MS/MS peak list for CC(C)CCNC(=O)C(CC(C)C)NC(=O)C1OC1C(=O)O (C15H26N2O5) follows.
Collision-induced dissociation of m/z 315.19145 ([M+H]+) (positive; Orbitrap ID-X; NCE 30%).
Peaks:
69.06959 10 C5H9+
71.01248 4 C3H3O2+
71.08522 11 C5H11+
86.09612 16 C5H12N+
88.11177 100 C5H14N+
89.02302 4 C3H5O3+
132.02895 19 C4H6NO4+
144.02902 8 C5H6NO4+
156.17461 2 C10H22N+
172.09683 2 C8H14NO3+
200.09192 49 C9H14NO4+
315.19266 2 C15H27N2O5+
